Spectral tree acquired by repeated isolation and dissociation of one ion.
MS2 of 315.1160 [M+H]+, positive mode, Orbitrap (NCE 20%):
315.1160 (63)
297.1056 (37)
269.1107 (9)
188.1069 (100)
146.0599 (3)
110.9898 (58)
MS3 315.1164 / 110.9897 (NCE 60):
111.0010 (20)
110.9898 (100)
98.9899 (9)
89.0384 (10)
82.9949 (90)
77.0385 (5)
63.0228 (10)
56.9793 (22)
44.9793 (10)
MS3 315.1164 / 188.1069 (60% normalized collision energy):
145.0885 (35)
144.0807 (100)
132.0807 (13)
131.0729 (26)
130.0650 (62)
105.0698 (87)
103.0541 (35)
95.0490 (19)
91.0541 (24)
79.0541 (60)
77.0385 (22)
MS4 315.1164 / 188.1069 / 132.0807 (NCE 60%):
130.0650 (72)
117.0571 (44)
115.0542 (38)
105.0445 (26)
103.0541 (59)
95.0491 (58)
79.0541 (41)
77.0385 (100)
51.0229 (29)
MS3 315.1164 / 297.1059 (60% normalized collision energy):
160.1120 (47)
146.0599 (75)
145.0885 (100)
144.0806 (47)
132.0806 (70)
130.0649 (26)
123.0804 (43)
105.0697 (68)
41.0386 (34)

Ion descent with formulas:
C17H19N2O2S+, minus C12H16N2O gives C5H3OS+
C17H19N2O2S+, minus C5H5NOS gives C12H14NO+, minus C3H4O gives C9H10N+
C17H19N2O2S+, minus H2O gives C17H17N2OS+
Question: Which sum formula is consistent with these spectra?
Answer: C17H18N2O2S
Question: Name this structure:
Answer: N-[1-(3,5-dimethylphenyl)-2-oxopyrrolidin-3-yl]thiophene-2-carboxamide
Question: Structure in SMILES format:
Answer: Cc1cc(C)cc(N2CCC(NC(=O)c3cccs3)C2=O)c1
